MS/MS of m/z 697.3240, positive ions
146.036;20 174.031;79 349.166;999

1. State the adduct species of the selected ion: [2M+H]+
2. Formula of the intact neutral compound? C20H20N4O2
3. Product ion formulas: 349.166 C20H21N4O2+; 174.031 C8H4N3O2+
4. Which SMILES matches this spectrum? O=C(c1cc2c(=O)[nH]cnc2cn1)N1CCC(Cc2ccccc2)CC1
5. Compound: 6-(4-benzylpiperidine-1-carbonyl)-3H,4H-pyrido[3,4-d]pyrimidin-4-one
6. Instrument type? Bruker timsTOF Pro 2
7. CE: 20/40/60 eV combined
8. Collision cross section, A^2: 252.2
